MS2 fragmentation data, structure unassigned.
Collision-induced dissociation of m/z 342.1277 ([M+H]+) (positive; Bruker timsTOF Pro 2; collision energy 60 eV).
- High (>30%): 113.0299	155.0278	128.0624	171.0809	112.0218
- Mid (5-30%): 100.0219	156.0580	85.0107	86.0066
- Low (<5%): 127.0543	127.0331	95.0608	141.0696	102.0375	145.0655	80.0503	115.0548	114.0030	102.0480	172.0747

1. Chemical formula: C18H19N3O2S
2. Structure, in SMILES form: COc1ccc2cc(CNC(=O)NCc3scnc3C)ccc2c1
